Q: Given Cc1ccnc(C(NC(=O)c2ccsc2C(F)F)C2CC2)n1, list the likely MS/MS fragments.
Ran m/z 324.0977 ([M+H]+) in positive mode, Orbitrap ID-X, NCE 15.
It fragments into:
147.092 100 C9H11N2+
284.085 12 C15H14N3OS+
304.091 6 C15H15FN3OS+
324.097 19 C15H16F2N3OS+
